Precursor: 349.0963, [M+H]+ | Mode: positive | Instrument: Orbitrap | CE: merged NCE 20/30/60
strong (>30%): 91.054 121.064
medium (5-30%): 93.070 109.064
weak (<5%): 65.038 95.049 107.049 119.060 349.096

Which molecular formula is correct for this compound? C15H16N4O4S
Translate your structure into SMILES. COc1ccccc1Cn1cnc2c(c(S(C)(=O)=O)nn2C)c1=O
